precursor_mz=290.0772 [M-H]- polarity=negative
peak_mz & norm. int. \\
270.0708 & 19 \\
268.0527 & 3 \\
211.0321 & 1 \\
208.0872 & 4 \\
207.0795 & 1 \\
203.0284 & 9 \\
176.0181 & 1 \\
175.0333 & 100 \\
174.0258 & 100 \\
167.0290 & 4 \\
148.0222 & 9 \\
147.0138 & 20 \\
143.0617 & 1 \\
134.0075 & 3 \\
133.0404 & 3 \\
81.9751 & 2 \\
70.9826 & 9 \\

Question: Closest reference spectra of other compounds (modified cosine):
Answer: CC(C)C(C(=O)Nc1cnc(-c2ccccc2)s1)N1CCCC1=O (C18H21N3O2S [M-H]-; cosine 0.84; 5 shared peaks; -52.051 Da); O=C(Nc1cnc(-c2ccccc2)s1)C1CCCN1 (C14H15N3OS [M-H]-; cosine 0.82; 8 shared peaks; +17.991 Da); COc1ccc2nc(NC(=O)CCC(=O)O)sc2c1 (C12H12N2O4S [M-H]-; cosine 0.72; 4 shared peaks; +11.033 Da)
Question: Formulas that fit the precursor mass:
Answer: C14H14FN3OS (+1.1 ppm), C8H17Cl2F2N5 (+5.4 ppm), C9H14F5N3S (+5.6 ppm), C7H19FN3O4PS (+9.2 ppm); 40 CHNOPSFCl formulas within 10 ppm
Question: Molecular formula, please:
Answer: C14H14FN3OS
Question: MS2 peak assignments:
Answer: 270.0708 C14H12N3OS-, 203.0284 C10H7N2OS-, 175.0333 C9H7N2S-, 174.0258 C9H6N2S-, 167.0290 C7H7N2OS-
Question: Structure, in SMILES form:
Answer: c1(-c2ccccc2)ncc(NC(=O)C2CC(F)CN2)s1
Question: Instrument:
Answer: Bruker timsTOF Pro 2
Question: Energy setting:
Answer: 40 eV
Question: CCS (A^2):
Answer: 178.3
